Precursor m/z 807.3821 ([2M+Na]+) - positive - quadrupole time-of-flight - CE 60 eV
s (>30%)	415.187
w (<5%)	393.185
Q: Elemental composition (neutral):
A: C21H24N6O2
